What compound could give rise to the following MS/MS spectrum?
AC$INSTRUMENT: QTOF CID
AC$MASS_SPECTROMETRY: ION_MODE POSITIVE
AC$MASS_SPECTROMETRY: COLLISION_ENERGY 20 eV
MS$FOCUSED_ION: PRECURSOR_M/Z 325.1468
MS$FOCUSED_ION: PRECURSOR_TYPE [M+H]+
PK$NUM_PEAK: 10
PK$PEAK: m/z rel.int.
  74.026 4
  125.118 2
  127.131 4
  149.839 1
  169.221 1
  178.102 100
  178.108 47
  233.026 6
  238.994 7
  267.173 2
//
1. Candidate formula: C18H17FN4O
2. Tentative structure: Fc1ccc(C2CCCN2Cc2nc(-c3ccccn3)no2)cc1
